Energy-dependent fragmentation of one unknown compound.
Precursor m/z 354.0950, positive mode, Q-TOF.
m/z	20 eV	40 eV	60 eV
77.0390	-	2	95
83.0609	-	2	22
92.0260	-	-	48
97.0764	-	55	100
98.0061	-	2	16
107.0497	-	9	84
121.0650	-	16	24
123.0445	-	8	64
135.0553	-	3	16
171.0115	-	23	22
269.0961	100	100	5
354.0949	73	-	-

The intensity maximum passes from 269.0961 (C12H17N2O3S+) at low energy to 97.0764 (C5H9N2+) at high energy.
adduct: [M+H]+
formula: C15H19N3O3S2
smiles: COc1ccc(S(=O)(=O)N2CCN(Cc3nccs3)CC2)cc1
